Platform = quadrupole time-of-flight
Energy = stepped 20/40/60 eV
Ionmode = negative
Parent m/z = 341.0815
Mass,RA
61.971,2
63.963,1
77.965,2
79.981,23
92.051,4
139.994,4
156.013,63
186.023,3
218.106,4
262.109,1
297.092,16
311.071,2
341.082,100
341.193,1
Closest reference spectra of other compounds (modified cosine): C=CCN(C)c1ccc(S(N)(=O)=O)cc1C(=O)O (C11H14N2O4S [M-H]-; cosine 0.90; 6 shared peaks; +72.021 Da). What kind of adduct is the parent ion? [M-H]-. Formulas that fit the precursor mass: C14H18N2O6S (+0.6 ppm), C15H19FN2O2S2 (+4.6 ppm), C15H11F5N4 (-4.7 ppm); 103 CHNOPSFCl formulas within 10 ppm. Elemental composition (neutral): C14H18N2O6S. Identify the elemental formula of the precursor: C14H17N2O6S-. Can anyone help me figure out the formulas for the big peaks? 297.092 C13H17N2O4S-, 156.013 C6H6NO2S-, 79.981 H2NO2S-. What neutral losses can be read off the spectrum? CO2 (carbon dioxide) to 297.092. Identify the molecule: 1-(2-methoxy-5-sulfamoylbenzoyl)-3-methylpyrrolidine-3-carboxylic acid. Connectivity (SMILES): O=C(c1cc(S(N)(=O)=O)ccc1OC)N1CCC(C)(C(=O)O)C1.
